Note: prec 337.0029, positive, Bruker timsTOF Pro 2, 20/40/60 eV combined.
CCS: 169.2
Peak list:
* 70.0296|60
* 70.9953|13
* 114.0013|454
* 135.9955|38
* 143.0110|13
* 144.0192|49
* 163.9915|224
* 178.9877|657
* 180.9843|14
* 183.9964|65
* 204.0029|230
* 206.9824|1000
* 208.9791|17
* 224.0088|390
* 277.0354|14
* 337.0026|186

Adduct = [M+H]+
Formula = C12H8ClF3N2O2S
Smiles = O=C(NCc1csc(=O)[nH]1)c1ccc(Cl)cc1C(F)(F)F
